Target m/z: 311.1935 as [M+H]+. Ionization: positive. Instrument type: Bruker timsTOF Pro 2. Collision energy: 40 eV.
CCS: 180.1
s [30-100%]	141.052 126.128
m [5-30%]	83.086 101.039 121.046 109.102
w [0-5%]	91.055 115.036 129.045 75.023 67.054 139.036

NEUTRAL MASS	310.1857
PRECURSOR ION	C17H25F2N2O+
FORMULA	C17H24F2N2O
NAME	2-amino-3-cyclohexyl-N-[1-(3,4-difluorophenyl)ethyl]propanamide
SMILES	C1CCCC(CC(N)C(=O)NC(C)c2ccc(F)c(F)c2)C1
